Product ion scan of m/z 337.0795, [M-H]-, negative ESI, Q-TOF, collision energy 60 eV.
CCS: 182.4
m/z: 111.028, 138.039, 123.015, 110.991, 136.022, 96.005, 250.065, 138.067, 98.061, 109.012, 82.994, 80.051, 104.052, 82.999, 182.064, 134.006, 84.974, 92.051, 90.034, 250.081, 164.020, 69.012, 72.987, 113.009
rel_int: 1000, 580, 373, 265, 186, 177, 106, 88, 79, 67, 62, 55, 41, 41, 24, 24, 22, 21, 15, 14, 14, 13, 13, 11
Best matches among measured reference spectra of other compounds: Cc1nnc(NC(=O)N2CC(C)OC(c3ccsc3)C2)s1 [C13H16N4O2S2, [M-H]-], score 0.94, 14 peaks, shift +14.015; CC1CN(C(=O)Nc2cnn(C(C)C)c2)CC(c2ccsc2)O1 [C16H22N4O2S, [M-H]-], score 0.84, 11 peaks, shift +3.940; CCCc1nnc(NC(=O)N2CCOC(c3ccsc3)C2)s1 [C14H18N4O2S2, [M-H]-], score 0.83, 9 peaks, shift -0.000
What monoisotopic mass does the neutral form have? 338.0871
Formula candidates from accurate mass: C14H18N4O2S2 (-1.0 ppm), C9H18F4N4OS2 (+2.8 ppm), C7H18ClF2N6O3P (+9.8 ppm); 100 CHNOPSFCl formulas within 10 ppm
Formula: C14H18N4O2S2
What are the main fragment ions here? 138.039 C7H8NS-, 123.015 C6H5NS-, 111.028 C6H7S-
Top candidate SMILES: CCc1nnc(NC(=O)N2CC(C)OC(c3ccsc3)C2)s1
Compound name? N-(5-ethyl-1,3,4-thiadiazol-2-yl)-2-methyl-6-(thiophen-3-yl)morpholine-4-carboxamide
